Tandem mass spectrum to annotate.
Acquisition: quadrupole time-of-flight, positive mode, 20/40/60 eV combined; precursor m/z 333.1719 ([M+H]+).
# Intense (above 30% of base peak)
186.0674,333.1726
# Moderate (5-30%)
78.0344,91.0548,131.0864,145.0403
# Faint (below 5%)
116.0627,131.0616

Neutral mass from [M+H]+: 333.1719 - 1.0073 = 332.1646 Da.
Of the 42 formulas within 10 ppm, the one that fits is C20H20N4O (+2.7 ppm, RDBE 13).
Candidate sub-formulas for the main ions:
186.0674 C10H8N3O+, loss of C10H13N
145.0403 C8H5N2O+, loss of C12H16N2
131.0864 C10H11+, loss of C10H10N4O
91.0548 C7H7+, loss of C13H14N4O; benzyl/tropylium
78.0344 C5H4N+, loss of C15H17N3O
The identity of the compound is Cc1c(C(=O)N2Cc3ccccc3CC2C)cnn1-c1ccccn1, formula C20H20N4O.
